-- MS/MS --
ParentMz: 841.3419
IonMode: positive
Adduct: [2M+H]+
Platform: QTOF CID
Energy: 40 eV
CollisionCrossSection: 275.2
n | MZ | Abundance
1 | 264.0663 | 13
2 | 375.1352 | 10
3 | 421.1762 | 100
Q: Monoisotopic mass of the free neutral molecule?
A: 420.1685
Q: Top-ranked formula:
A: C24H24N2O5
Q: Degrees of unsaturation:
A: 14
Q: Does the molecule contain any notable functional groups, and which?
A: ester; amide; imide; benzene ring; piperidine
Q: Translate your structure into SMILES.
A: c12ccccc1C(=O)N(Cc1cccc(C(=O)N3CCCC(C(=O)OCC)C3)c1)C2=O
Q: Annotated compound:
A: ethyl 1-{3-[(1,3-dioxo-2,3-dihydro-1H-isoindol-2-yl)methyl]benzoyl}piperidine-3-carboxylate
